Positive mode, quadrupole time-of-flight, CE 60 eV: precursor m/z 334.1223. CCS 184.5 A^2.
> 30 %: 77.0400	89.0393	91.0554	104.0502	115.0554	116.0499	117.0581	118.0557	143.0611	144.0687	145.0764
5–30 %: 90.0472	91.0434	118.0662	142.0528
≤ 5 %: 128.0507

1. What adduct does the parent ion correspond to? [M+H]+
2. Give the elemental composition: C16H19N3O3S
3. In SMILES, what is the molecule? O=S(=O)(NC1CC(O)C12CCC2)c1cnn(-c2ccccc2)c1
